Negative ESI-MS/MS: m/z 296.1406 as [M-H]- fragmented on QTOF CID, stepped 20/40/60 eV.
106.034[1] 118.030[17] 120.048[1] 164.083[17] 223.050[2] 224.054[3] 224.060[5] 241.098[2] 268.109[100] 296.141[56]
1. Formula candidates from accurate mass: C17H19N3O2 (+0.5 ppm), C11H21F2N3O4 (-7.2 ppm), C9H24ClN7S (-8.0 ppm); 23 CHNOPSFCl formulas within 10 ppm
2. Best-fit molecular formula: C17H19N3O2
3. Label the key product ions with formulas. 268.109 C15H14N3O2-; 164.083 C8H10N3O-; 118.030 C7H4NO-
4. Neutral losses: C2H4 (ethylene) to 268.109
5. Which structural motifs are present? amide, benzene ring, pyridine
6. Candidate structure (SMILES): CN(C)c1cc(C(=O)NC2CCOc3ccccc32)ccn1
